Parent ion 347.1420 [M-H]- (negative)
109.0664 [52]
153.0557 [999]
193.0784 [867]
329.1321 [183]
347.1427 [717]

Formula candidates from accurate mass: C19H25O4P (+0.7 ppm), C18H21FN2O4 (+2.1 ppm), C12H26ClFN2O6 (+8.4 ppm); 69 CHNOPSFCl formulas within 10 ppm
Formula: C18H21FN2O4
Exercise: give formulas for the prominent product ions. 329.1321 C18H18FN2O3-, 193.0784 C10H10FN2O-, 153.0557 C8H9O3-
Which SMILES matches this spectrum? c1(F)ccc(N2CCCC2=O)cc1NC(=O)CC1(C(=O)O)CCCC1
Compound: 1-({[2-fluoro-5-(2-oxopyrrolidin-1-yl)phenyl]carbamoyl}methyl)cyclopentane-1-carboxylic acid
Instrument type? Bruker timsTOF Pro 2
Which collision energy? 20 eV
CCS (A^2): 187.8
